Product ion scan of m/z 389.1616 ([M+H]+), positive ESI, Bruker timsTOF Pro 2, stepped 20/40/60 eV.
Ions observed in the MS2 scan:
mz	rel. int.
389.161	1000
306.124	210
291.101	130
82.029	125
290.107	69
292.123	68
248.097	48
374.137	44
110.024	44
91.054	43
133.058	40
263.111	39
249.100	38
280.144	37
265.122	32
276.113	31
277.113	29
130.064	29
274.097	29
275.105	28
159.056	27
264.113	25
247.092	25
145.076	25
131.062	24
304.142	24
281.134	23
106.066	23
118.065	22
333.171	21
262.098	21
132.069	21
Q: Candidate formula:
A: C22H20N4O3
Q: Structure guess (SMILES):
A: COc1ccccc1-c1cc(NC(=O)c2cc(C)no2)n(-c2ccc(C)cc2)n1
